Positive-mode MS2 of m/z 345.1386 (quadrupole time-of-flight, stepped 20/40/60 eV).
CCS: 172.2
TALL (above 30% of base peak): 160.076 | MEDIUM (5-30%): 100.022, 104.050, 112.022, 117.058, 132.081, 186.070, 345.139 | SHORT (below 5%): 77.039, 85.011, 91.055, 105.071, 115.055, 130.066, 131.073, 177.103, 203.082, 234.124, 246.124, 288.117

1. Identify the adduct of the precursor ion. [M+H]+
2. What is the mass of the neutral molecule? 344.1307
3. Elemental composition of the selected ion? C17H21N4O2S+
4. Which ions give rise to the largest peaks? 246.124 C13H16N3O2+, 186.070 C7H12N3OS+, 160.076 C10H10NO+, 132.081 C9H10N+, 117.058 C8H7N+, 112.022 C5H6NS+, 104.050 C7H6N+, 100.022 C4H6NS+
5. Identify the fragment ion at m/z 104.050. C7H6N+
6. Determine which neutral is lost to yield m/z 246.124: C4H5NS
7. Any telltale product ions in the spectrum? 77.039 = phenyl
8. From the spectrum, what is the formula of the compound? C17H20N4O2S
9. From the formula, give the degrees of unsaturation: 10
10. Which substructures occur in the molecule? lactam; urea; benzene ring; thiazole
11. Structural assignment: Cc1ncsc1CN(C)C(=O)NC1CC(=O)N(c2ccccc2)C1
